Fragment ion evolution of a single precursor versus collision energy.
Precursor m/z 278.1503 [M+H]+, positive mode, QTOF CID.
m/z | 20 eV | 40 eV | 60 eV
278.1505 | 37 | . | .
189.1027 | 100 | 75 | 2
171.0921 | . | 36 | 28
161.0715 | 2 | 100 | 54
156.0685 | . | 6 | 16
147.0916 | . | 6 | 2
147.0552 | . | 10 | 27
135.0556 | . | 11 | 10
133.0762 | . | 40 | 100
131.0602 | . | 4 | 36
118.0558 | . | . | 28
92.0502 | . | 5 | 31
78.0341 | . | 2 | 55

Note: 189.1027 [C11H13N2O+] is the top peak at low CE, replaced by 133.0762 [C8H9N2+] once the energy is high.
Question: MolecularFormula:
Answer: C14H19N3O3
Question: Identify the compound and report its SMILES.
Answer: CC(NC(=O)c1cccnc1N1CCCCC1)C(=O)O
